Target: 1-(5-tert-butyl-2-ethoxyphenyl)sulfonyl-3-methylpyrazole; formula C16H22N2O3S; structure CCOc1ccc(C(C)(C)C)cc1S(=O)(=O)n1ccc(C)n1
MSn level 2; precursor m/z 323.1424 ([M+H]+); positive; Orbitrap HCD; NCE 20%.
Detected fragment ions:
{"mzs": [149.0961, 197.0631, 223.0787, 241.0894, 323.1393],
 "intensities": [0.06, 1.00, 0.03, 0.06, 0.28]}
